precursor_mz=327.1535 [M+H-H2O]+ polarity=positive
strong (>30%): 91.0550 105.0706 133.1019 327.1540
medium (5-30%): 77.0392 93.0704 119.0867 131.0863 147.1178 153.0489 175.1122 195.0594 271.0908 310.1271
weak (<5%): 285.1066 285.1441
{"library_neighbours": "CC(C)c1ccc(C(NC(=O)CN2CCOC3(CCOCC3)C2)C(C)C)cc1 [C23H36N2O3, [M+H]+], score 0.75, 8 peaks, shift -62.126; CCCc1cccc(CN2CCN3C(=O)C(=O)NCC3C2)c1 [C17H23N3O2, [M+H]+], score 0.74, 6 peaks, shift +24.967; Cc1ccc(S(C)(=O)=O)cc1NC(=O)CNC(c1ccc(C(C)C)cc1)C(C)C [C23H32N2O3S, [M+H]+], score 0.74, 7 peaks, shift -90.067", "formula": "C19H24N2O2S", "fragments": "175.1122 C12H15O+; 153.0489 C7H9N2S+; 133.1019 C10H13+; 105.0706 C8H9+; 91.0550 C7H7+", "smiles": "CCc1cc(C#N)c(NC(=O)CC23CC4CC(CC(O)(C4)C2)C3)s1", "instrument": "Bruker timsTOF Pro 2", "collision_energy": "20/40/60 eV combined", "ccs": "175.3"}
